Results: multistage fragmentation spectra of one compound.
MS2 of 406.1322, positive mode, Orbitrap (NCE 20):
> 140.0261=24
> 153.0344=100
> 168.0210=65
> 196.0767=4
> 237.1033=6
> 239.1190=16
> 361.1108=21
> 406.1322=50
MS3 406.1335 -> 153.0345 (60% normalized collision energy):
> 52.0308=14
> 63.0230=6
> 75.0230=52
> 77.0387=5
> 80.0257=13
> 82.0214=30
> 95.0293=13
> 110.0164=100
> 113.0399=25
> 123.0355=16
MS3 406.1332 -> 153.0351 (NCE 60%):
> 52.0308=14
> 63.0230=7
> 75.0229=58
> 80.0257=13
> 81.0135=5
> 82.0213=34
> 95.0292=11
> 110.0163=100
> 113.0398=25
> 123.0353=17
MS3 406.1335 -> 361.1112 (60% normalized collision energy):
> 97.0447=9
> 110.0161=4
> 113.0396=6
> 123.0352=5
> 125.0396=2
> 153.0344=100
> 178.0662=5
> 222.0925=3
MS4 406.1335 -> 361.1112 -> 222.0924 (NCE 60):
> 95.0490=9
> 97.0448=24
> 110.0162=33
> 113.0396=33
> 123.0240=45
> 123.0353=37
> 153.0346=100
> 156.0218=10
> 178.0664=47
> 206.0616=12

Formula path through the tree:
C20H22ClFN3O3+ -(C12H16ClN3O)-> C8H6FO2+
C20H22ClFN3O3+ -(C12H16ClN3O)-> C8H6FO2+
C20H22ClFN3O3+ -(CH3NO)-> C19H19ClFN2O2+ -(C7H6ClN)-> C12H13FNO2+
1. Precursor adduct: [M+H]+
2. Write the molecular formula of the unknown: C20H21ClFN3O3
3. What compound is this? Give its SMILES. COc1ccc(F)cc1C(=O)N1CCN(C(C(N)=O)c2ccc(Cl)cc2)CC1
